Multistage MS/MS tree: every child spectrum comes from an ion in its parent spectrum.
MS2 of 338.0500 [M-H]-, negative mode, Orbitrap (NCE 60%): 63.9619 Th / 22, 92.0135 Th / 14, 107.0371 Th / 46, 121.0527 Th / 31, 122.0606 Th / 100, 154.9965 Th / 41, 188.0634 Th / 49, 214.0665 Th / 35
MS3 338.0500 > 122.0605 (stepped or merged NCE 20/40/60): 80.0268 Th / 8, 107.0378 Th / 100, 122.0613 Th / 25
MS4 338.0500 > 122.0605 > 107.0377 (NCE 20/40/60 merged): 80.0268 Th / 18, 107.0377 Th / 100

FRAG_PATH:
C15H13FNO5S- -(C8H5FO4S)-> C7H8NO- -(CH3)-> C6H5NO-
1. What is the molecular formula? C15H14FNO5S
2. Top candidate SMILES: COc1cc(NS(=O)(=O)c2cc(F)ccc2C)ccc1C(=O)O
